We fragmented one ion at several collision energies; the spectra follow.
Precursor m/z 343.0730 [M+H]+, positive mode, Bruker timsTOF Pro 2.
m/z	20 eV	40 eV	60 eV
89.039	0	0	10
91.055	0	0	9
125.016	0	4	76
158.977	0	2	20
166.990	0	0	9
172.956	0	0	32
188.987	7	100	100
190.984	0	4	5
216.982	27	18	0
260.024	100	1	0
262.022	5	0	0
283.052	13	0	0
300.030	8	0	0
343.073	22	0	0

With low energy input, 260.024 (C11H12Cl2NO2+) is the prominent product ion; with high energy input, 188.987 (C8H7Cl2O+) is.
1. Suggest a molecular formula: C14H16Cl2N4O2
2. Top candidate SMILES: COC(=O)C(c1ccc(Cl)c(Cl)c1)N(C)Cc1ncnn1C
